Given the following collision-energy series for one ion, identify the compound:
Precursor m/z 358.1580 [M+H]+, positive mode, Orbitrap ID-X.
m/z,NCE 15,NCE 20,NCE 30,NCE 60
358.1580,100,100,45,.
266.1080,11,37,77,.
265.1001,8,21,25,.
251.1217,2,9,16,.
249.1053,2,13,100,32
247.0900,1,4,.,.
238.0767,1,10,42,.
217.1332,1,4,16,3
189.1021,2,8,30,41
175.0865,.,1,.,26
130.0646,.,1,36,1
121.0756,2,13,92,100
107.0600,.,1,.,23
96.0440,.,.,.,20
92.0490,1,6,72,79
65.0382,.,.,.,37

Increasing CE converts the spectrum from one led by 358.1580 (C19H24N3O2S+) to one led by 121.0756 (C7H9N2+).
1. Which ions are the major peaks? 266.1080 C13H18N2O2S+; 265.1001 C13H17N2O2S+; 251.1217 C13H19N2OS+; 249.1053 C13H17N2OS+; 238.0767 C11H14N2O2S+; 217.1332 C13H17N2O+; 189.1021 C11H13N2O+; 175.0865 C10H11N2O+
2. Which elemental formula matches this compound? C19H23N3O2S
3. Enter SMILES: O=S1(=Nc2ccccc2)CCC2(CC1)CN(c1ccccn1)CCO2
